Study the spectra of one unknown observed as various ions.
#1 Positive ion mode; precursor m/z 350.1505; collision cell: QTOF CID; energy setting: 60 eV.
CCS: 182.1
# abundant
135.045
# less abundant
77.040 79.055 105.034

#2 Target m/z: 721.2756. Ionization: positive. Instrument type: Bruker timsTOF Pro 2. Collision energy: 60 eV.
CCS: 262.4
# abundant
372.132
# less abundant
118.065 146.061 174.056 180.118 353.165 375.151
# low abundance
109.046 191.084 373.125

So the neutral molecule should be 349.1432 from 350.1505 as [M+H]+; 349.1432 from 721.2756 as [2M+Na]+.
Q: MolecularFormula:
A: C20H19N3O3
Q: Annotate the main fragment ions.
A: from the [M+H]+ precursor, 135.045 C8H7O2+, 105.034 C7H5O+, 79.055 C6H7+, 77.040 C6H5+
Q: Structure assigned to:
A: N-[(1,3-dioxaindan-5-yl)methyl]-N-phenyl-2-(1H-pyrazol-1-yl)propanamide
Q: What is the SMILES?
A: CC(C(=O)N(Cc1ccc2c(c1)OCO2)c1ccccc1)n1cccn1
